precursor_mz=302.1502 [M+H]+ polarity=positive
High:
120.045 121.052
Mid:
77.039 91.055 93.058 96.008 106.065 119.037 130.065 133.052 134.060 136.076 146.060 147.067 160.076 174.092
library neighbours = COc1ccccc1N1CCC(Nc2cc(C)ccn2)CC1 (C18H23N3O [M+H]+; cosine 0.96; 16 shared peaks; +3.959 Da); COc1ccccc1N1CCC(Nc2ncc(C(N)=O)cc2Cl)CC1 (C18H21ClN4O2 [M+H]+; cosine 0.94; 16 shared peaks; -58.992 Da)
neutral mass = 301.1426
formula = C16H19N3O3
smiles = N(C(=O)c1ccon1)C1CCN(c2ccccc2OC)CC1
instrument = Bruker timsTOF Pro 2
collision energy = 60 eV
ccs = 168.6
